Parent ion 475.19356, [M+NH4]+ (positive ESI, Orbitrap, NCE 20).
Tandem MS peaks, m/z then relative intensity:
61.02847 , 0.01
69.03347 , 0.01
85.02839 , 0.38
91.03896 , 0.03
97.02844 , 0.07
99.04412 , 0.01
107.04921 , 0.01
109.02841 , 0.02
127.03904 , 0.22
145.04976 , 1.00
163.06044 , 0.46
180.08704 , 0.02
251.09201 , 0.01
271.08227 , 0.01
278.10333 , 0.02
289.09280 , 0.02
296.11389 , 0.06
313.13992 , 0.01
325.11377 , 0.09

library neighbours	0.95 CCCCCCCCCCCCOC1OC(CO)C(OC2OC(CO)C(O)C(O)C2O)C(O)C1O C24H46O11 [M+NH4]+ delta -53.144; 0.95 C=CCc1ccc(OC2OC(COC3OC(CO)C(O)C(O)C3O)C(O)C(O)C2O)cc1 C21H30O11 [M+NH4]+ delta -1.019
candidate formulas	C21H29ClFN3O3S (-1.1 ppm), C15H29Cl2N7O5 (-2.2 ppm), C29H25ClFNO (-2.5 ppm), C20H27NO11 (+2.9 ppm); 118 CHNOPSFCl formulas within 5 ppm
formula	C20H27NO11
fragments	325.11377 C12H21O10+; 163.06044 C6H11O5+; 145.04976 C6H9O4+; 127.03904 C6H7O3+; 85.02839 C4H5O2+
class	Organooxygen compounds / Carbohydrates and carbohydrate conjugates
groups	alcohol, nitrile, glycoside, benzene ring
smiles	OC1C(O)C(COC2OC(CO)C(O)C(O)C2O)OC(OC(C#N)c2ccccc2)C1O
main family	Rosaceae
